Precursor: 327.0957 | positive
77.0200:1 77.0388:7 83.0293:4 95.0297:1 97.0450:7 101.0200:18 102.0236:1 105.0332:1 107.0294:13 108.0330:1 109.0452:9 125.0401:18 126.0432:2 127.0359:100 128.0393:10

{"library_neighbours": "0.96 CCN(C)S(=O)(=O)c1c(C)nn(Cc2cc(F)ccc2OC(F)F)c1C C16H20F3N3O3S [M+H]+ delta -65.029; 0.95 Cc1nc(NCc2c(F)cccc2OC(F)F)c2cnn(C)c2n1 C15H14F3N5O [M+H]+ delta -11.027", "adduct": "[M+H]+", "neutral_mass": "326.0878", "formula": "C15H13F3N2O3", "fragments": "127.0359 C7H5F2+; 125.0401 C7H6FO+; 107.0294 C7H4F+", "diagnostic_ions": "109.0452 = fluorobenzyl, 77.0388 = phenyl", "rdbe": "9", "groups": "benzene ring; pyrimidine; aryl fluoride", "smiles": "O=c1c2c(ncn1Cc1cc(F)ccc1OC(F)F)CCOC2", "instrument": "Bruker timsTOF Pro 2", "collision_energy": "60 eV", "ccs": "168.1"}
